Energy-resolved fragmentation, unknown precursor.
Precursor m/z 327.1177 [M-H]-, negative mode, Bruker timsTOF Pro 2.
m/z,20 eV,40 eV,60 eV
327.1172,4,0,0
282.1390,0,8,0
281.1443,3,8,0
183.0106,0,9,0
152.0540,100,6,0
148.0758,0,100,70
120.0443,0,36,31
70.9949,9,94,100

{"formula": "C18H20N2O2S", "smiles": "Cc1nc(CC2CC2)sc1C(=O)N1CCCc2cccc(O)c21", "name": "1-[2-(cyclopropylmethyl)-4-methyl-1,3-thiazole-5-carbonyl]-1,2,3,4-tetrahydroquinolin-8-ol"}
